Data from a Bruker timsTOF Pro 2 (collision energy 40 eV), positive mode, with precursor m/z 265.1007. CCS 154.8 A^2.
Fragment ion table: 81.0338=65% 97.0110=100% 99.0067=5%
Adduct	[M+H]+
Formula	C13H16N2O2S
Smiles	CCNC(=O)N(Cc1ccco1)Cc1cccs1
Name	3-ethyl-1-[(furan-2-yl)methyl]-1-[(thiophen-2-yl)methyl]urea
